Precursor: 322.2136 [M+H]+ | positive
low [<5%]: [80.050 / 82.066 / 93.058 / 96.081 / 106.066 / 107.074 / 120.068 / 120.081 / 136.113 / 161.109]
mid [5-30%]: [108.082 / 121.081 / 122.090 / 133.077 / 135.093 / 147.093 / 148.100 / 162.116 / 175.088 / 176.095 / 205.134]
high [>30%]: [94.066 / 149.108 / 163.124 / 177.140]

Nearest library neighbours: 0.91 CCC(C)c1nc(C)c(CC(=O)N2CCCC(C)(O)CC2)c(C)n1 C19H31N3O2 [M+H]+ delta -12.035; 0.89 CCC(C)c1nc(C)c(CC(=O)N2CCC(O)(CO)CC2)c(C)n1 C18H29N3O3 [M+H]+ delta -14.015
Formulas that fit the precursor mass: C17H27N3O3 (+3.4 ppm), C17H27F4N (-5.1 ppm), C12H25F2N7O (-7.9 ppm), C17H30ClF2N (+8.8 ppm), C22H27NO (-9.2 ppm); 15 CHNOPSFCl formulas within 10 ppm
Best-fit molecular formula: C17H27N3O3
Ion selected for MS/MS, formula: C17H28N3O3+
What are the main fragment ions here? 177.140 C11H17N2+; 163.124 C10H15N2+; 149.108 C9H13N2+; 148.100 C9H12N2+; 94.066 C6H8N+
Any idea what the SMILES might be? CCC(C)c1nc(C)c(CC(=O)N2CC(O)CC2CO)c(C)n1
Instrument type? Bruker timsTOF Pro 2
Collision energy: 60 eV
Collision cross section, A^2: 183.5
